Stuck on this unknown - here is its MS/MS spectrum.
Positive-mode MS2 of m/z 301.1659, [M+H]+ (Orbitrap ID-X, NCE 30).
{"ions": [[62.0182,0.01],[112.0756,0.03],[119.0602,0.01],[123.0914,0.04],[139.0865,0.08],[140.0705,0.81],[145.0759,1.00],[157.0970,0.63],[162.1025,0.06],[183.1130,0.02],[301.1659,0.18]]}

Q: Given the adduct [M+H]+, what is the neutral mass? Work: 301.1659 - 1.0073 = 300.1586 Da.
Only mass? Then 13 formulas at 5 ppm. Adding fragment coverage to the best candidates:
C16H20N4O2 0.0 ppm, 100%
C8H22ClFN8O -1.0 ppm, 2%
C9H20N10S -2.3 ppm, 42%
C11H21ClN8 +2.8 ppm, 4%
C13H21FN4O3 -3.8 ppm, 63%
Top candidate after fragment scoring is C16H20N4O2 at 0.0 ppm with RDBE 9.
Key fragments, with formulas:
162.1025 C9H12N3+, loss of C7H9NO2
157.0970 C7H13N2O2+, loss of C9H8N2
145.0759 C9H9N2+, loss of C7H12N2O2
140.0705 C7H10NO2+, loss of C9H11N3
139.0865 C7H11N2O+, loss of C9H10N2O
For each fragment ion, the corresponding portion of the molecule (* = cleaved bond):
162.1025 *NC(C)c1nc2ccccc2[nH]1
157.0970 *NC(=O)C1CCN(C)C(=O)C1
145.0759 *C(C)c1nc2ccccc2[nH]1
140.0705 *C(=O)C1CCN(C)C(=O)C1
The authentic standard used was N-[(1S)-1-(1H-1,3-benzodiazol-2-yl)ethyl]-1-methyl-2-oxopiperidine-4-carboxamide, C16H20N4O2, SMILES CC(NC(=O)C1CCN(C)C(=O)C1)c1nc2ccccc2[nH]1.
